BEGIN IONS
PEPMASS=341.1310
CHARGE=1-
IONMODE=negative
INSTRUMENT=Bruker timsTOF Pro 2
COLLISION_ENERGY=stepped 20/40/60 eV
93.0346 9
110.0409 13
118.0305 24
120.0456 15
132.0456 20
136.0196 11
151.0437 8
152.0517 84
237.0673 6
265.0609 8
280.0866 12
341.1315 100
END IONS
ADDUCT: [M-H]-
PRECURSOR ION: C19H18FN2O3-
FORMULA: C19H19FN2O3
RDBE: 11
GROUPS: amide, benzene ring, aryl fluoride
SMILES: C=CCOc1ccccc1CNC(=O)c1cc(NC(C)=O)ccc1F
